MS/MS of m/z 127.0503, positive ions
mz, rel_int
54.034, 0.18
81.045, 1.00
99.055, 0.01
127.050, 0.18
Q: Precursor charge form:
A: [M+H]+
Q: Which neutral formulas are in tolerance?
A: C5H6N2O2 (+0.8 ppm)
Q: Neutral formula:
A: C5H6N2O2
Q: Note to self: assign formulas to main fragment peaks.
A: 81.045 C4H5N2+
Q: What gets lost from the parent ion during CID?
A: CH2O2 (formic acid (or H2O + CO)) to 81.045
Q: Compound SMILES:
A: O=C(O)Cc1cnc[nH]1
Q: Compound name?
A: 4-imidazoleacetate
Q: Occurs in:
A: Homo sapiens
Q: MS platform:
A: Orbitrap ID-X
Q: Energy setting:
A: merged NCE 20/30/60
